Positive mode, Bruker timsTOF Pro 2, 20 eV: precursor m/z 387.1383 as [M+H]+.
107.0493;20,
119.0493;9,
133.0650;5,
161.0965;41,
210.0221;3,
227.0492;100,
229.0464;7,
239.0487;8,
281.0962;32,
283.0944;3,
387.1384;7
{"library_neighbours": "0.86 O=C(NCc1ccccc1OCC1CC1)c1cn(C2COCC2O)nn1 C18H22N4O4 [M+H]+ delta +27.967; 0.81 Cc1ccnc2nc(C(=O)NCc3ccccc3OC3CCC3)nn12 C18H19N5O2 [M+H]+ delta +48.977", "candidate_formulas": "C11H24FN6O4PS (+2.3 ppm), C20H22N2O4S (+2.6 ppm), C12H18N8O7 (+3.1 ppm), C16H28ClFO5S (-5.1 ppm); 140 CHNOPSFCl formulas within 10 ppm", "formula": "C20H22N2O4S", "fragments": "161.0965 C11H13O+, 119.0493 C8H7O+, 107.0493 C7H7O+", "name": "N-{[2-(cyclopropylmethoxy)phenyl]methyl}-1-oxo-1,2,3,4-tetrahydroisoquinoline-7-sulfonamide", "smiles": "c1(S(=O)(=O)NCc2ccccc2OCC2CC2)ccc2c(c1)C(=O)NCC2"}
